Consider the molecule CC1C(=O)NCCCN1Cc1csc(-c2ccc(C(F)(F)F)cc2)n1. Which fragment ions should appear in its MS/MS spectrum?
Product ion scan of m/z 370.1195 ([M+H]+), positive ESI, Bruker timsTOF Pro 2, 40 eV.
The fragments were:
242.025 999 | 271.052 38 | 285.068 54 | 299.083 38
